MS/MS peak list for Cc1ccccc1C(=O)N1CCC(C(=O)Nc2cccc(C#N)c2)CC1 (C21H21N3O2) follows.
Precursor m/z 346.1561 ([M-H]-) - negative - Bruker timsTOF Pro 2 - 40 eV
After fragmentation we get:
91.055 5
93.035 6
116.051 3
117.046 100
134.061 9
200.109 5
202.124 5
228.102 10
346.156 18
Ion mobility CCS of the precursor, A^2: 204.0
